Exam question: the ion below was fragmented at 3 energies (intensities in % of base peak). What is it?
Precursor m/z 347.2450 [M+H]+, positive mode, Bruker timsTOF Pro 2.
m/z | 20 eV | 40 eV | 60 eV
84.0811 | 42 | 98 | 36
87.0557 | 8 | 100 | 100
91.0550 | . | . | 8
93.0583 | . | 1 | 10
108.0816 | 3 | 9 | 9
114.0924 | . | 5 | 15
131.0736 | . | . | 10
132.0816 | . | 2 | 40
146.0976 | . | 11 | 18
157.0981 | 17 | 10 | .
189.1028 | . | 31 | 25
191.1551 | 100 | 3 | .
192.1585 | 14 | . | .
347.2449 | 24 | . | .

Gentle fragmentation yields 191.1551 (C12H19N2+) as the main ion, while stronger fragmentation makes 87.0557 (C3H7N2O+) the main ion.
1. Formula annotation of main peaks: 191.1551 C12H19N2+, 189.1028 C11H13N2O+, 157.0981 C7H13N2O2+, 146.0976 C10H12N+, 132.0816 C9H10N+, 114.0924 C6H12NO+, 87.0557 C3H7N2O+, 84.0811 C5H10N+
2. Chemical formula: C19H30N4O2
3. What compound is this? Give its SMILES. CC(C)C(=O)NCCNC(=O)N1CCC(N(C)c2ccccc2)CC1
